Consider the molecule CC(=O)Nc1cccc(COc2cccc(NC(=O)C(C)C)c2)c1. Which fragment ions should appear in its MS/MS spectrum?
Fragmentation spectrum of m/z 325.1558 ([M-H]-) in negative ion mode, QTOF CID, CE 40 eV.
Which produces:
- major [above 30% of base peak]: 134.025 [C7H4NO2-]
- moderate [5-30%]: 108.046 [C6H6NO-]; 147.069 [C9H9NO-]; 178.088 [C10H12NO2-]; 213.103 [C13H13N2O-]
- minor [below 5%]: 132.045 [C8H6NO-]; 177.080 [C10H11NO2-]; 283.146 [C17H19N2O2-]
CCS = 177.3
